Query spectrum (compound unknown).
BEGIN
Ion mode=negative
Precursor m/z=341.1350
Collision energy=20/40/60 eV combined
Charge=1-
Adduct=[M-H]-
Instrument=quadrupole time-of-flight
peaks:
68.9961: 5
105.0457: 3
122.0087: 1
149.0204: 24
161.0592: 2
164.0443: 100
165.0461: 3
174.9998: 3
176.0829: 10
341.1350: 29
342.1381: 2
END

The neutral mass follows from [M-H]- as 341.1350 + 1.0073 = 342.1423 Da.
Mass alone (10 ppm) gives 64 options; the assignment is C14H17F3N6O, error +2.0 ppm, RDBE 8.
Reading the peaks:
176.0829 C9H10N3O-, loss of C5H6F3N3
164.0443 C5H5F3N3-, loss of C9H11N3O
68.9961 CF3-, loss of C13H16N6O
Candidate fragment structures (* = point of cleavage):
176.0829 *C(=O)NCc1cc(N(C)C)ccn1
164.0443 *Nc1cn(C)nc1C(F)(F)F
68.9961 *C(F)(F)F
Formula C14H17F3N6O - structure n1c(C(F)(F)F)c(NC(=O)NCc2cc(N(C)C)ccn2)cn1C.
